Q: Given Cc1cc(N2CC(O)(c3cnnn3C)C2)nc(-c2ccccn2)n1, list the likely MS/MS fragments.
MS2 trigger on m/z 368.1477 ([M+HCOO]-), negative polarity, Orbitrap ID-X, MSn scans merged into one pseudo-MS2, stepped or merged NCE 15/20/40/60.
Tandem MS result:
{"x": [322.1417,294.1358,239.0933,211.0987,209.0831,199.0988,185.0832,184.0879,132.0566,124.0513,122.0360,82.0410,54.0347,52.0191,44.9977,41.0031], "rel": [429,75,393,794,52,70,256,505,104,862,58,419,999,50,503,224], "ann": ["C16H16N7O-","","C13H11N4O-","C12H11N4-","C12H9N4-","C11H11N4-","C10H9N4-","C11H10N3-","C7H6N3-","C5H6N3O-","C5H4N3O-","C3H4N3-","C3H4N-","C3H2N-","","C2HO-"]}
